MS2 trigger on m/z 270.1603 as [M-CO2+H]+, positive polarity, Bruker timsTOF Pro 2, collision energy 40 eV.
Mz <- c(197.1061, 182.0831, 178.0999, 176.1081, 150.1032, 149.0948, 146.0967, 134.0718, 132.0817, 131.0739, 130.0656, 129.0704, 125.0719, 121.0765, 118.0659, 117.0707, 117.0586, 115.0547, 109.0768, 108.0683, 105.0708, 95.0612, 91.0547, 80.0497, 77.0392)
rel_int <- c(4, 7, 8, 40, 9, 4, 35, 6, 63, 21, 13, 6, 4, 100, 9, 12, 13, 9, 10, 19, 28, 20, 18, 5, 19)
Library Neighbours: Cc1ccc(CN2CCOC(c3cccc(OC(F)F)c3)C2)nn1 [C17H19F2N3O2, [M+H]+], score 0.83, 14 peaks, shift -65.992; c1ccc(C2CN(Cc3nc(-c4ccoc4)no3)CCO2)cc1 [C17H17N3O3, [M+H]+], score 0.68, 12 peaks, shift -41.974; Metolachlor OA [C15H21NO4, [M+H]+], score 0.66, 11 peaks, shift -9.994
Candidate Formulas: C17H19N3O3 (+0.7 ppm), C12H25F2N3S2 (-9.4 ppm), C9H20FN5O6 (+9.9 ppm); 36 CHNOPSFCl formulas within 10 ppm
Formula: C17H19N3O3
Smiles: CN(C)c1ccc(C(=O)NC(Cc2ccccc2)C(=O)O)cn1
